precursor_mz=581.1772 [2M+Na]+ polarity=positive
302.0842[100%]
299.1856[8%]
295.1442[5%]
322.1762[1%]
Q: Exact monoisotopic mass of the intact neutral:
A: 279.0929
Q: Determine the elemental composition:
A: C14H17NO3S
Q: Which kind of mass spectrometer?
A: Bruker timsTOF Pro 2
Q: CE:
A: 20 eV
Q: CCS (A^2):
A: 224.3
